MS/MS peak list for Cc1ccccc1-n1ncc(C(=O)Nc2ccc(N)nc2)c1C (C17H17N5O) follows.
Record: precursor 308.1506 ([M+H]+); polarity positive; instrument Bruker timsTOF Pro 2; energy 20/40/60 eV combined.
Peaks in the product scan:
91.055:6 93.045:3 103.055:3 110.072:11 111.056:3 119.025:8 130.066:6 132.081:6 136.051:30 144.081:4 155.061:3 156.069:4 171.092:3 173.108:4 199.087:41 308.151:100
Collision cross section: 185.0
